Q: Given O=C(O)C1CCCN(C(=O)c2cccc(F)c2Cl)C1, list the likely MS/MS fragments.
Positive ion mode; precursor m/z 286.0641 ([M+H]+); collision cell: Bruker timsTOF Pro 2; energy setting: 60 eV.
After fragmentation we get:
# m/z,intensidade,atribuição
74.0159,6,
93.0142,4,C6H2F+
94.0221,3,C6H3F+
108.9845,37,C6H2Cl+
128.9907,100,C6H3ClF+
156.9909,44,
CCS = 154.1
